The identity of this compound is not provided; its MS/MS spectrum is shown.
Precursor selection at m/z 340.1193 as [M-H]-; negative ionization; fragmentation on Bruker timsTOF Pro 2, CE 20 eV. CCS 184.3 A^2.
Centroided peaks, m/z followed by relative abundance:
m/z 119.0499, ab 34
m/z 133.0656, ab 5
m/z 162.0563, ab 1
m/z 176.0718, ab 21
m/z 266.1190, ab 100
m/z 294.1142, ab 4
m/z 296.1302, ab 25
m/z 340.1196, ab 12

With [M-H]- as the ion type, we get M = 340.1193 + 1.0073 = 341.1266.
A 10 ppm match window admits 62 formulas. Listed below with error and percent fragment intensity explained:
C19H19NO5 +0.7 ppm, 100%
C12H19N7O3S -1.3 ppm, 100%
C16H20FNO6 -2.6 ppm, 100%
Equal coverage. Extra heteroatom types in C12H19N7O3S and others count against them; C19H19NO5 stands (+0.7 ppm, RDBE 11).
The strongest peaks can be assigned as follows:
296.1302 C18H18NO3-, loss of carbon dioxide (CO2)
294.1142 C18H16NO3-, loss of formic acid (or H2O + CO) (CH2O2)
266.1190 C17H16NO2-, loss of C2H2O3
176.0718 C10H10NO2-, loss of C9H8O3
133.0656 C9H9O-, loss of C10H9NO4
119.0499 C8H7O-, loss of C11H11NO4
Formula C19H19NO5 - structure COc1ccc(CNC(=O)C2CCOc3ccccc32)cc1C(=O)O.
